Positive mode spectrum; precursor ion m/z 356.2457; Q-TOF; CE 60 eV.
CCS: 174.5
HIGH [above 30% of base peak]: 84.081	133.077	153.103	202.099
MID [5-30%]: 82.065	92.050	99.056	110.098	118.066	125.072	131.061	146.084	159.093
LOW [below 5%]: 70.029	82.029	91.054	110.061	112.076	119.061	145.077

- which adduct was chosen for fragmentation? [M+H]+
- What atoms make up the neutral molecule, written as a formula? C20H29N5O
- Connectivity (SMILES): Cc1nc2ccccc2n1CCNC(=O)N1CCCC1CN1CCCC1
